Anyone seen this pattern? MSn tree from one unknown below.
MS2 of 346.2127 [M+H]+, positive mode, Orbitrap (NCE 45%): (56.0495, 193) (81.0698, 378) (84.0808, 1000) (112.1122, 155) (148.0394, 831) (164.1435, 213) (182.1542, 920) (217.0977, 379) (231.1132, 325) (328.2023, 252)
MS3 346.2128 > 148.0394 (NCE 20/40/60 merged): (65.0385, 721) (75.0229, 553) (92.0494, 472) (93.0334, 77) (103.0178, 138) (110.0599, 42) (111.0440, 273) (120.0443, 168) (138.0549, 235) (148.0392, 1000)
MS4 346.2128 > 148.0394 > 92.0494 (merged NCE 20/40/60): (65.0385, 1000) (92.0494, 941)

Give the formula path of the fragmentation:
C19H28N3O3+ -(C11H22N2O)-> C8H6NO2+ -(C2O2)-> C6H6N+
Question: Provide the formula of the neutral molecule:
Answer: C19H27N3O3
Question: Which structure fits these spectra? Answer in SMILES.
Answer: NC(=O)c1cccc(C(=O)NC2CCN(C3CCCCC3O)CC2)c1
